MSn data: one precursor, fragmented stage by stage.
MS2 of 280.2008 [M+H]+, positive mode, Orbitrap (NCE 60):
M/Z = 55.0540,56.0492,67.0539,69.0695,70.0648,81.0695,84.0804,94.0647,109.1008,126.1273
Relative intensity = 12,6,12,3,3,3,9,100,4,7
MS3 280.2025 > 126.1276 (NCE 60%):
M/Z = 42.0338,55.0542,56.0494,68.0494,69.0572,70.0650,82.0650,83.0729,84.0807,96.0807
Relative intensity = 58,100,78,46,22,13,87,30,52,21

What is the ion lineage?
C15H26N3O2+ -(C7H10N2O2)-> C8H16N+
Formula: C15H25N3O2
Smiles: C(C)C1(CO)CCN(C(=O)NCc2cccn2C)CC1
